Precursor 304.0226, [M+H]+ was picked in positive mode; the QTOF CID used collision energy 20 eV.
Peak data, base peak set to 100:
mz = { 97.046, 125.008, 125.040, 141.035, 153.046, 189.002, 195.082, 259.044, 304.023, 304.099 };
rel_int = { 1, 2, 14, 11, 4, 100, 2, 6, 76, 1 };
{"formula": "C10H10FN3O3S2", "smiles": "N(c1nnc(C)s1)S(=O)(=O)c1ccc(OC)c(F)c1"}
